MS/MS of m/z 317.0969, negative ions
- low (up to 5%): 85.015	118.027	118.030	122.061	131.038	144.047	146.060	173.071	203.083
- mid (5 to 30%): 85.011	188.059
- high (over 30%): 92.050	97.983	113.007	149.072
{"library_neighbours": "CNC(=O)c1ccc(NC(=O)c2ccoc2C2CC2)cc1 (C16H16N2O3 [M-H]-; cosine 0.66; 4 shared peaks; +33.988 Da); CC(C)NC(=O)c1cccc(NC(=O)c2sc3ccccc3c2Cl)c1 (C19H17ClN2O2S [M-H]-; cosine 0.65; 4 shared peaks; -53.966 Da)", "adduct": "[M-H]-", "neutral_mass": "318.1038", "candidate_formulas": "C8H20ClFN6O2S (+0.2 ppm), C16H18N2O3S (+1.1 ppm), C14H15FN6S (-6.7 ppm), C13H20Cl2N4O (+8.7 ppm); 63 CHNOPSFCl formulas within 10 ppm", "formula": "C16H18N2O3S", "rdbe": "9", "smiles": "CNC(=O)c1cccc(NC(=O)C(C)Sc2ccoc2C)c1", "instrument": "Bruker timsTOF Pro 2", "collision_energy": "60 eV", "ccs": "177.3"}
